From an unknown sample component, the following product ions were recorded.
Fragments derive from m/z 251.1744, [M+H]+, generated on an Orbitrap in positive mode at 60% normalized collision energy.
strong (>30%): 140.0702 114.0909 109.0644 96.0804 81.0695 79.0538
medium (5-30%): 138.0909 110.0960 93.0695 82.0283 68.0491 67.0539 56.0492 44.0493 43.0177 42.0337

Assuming [M+H]+, what neutral mass results? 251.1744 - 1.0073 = 250.1671 Da.
Neutral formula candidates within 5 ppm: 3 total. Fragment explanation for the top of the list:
C9H23ClN6 -0.6 ppm, 7%
C7H19FN8O +2.2 ppm, 65%
C14H22N2O2 -4.0 ppm, 100%
Fragment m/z 140.0702 (C7H10NO2+) is derivable from C14H22N2O2 only; C7H19FN8O lacks the atoms for it.
Since C14H22N2O2 explains more fragment intensity than any rival, it was chosen (-4.0 ppm, RDBE 5).
Observed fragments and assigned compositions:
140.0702 C7H10NO2+, loss of C7H13N
114.0909 C6H12NO+, loss of C8H11NO
109.0644 C7H9O+, loss of C7H14N2O
96.0804 C6H10N+, loss of C8H13NO2
82.0283 C4H4NO+, loss of C10H19NO
81.0695 C6H9+, loss of C8H14N2O2
79.0538 C6H7+, loss of C8H16N2O2
Substructure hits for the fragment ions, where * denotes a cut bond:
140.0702 *C(=O)N1CC2CCC(C1)O2
114.0909 *N1CC2CCC(C1)O2
96.0804 *CC1(*)CCNCC1
The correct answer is 3-{6-azaspiro[2.5]octane-1-carbonyl}-8-oxa-3-azabicyclo[3.2.1]octane, C14H22N2O2, SMILES O=C(C1CC12CCNCC2)N1CC2CCC(C1)O2.
